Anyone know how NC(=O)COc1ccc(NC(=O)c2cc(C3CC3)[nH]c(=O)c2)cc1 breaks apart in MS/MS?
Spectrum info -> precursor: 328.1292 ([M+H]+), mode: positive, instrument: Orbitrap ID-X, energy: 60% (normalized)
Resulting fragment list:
- medium, 5-30%: 65.0383,68.0491,91.0539,95.0488,105.0331,167.0574
- large, >30%: 79.0539,106.0648,107.0488,134.0597,135.0675,162.0546
